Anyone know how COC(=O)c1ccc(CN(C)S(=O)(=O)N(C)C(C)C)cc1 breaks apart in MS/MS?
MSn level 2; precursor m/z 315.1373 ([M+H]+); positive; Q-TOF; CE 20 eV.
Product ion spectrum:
30-100%: 149.060, 241.065
5-30%: 137.038, 273.091
0-5%: 146.061, 121.066
CCS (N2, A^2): 165.4
